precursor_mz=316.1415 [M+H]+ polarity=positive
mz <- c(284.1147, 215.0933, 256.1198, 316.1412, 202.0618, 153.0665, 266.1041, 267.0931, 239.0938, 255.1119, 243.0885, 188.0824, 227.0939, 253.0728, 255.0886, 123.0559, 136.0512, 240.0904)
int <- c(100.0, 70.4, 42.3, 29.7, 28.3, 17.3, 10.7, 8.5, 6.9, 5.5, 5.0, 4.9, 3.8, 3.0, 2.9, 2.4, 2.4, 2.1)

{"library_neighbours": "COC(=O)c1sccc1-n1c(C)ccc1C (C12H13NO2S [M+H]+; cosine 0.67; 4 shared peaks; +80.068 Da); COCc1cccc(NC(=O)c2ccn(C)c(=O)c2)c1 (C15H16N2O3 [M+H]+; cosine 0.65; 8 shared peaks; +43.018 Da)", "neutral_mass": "315.1331", "formula": "C15H17N5O3", "precursor_ion": "C15H18N5O3+", "fragments": "284.1147 C14H14N5O2+; 266.1041 C14H12N5O+; 256.1198 C13H14N5O+; 153.0665 C7H9N2O2+", "smiles": "COCc1nn(C)cc1C(=O)Nc1cn(C)nc1-c1ccco1", "instrument": "Bruker timsTOF Pro 2", "collision_energy": "20 eV", "ccs": "173.9"}
